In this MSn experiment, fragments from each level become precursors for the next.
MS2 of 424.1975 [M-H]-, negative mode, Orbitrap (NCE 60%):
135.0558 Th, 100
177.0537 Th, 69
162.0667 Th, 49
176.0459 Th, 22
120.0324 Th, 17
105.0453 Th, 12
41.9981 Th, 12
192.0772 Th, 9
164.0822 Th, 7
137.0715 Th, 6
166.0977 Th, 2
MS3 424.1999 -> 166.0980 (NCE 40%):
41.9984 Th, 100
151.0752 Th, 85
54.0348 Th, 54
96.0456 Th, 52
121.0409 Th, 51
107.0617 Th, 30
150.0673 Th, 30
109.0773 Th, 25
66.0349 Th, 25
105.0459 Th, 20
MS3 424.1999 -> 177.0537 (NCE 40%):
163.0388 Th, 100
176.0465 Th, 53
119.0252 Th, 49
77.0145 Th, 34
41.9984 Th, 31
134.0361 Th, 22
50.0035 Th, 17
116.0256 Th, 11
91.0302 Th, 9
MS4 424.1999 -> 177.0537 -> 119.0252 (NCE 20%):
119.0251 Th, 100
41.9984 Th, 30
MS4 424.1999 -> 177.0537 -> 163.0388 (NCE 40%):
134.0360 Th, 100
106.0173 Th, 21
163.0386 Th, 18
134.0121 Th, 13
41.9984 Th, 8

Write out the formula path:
C22H26N5O4- -(C14H14N2O3)-> C8H12N3O-
C22H26N5O4- -(C14H19N2O2)-> C8H7N3O2- -(CH2)-> C7H5N3O2-
- what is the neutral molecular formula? C22H27N5O4
- Proposed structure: Cn1c(=O)c2cc(C(=O)Nc3ccc(CCN4CCOCC4)cc3)n(C)c2n(C)c1=O
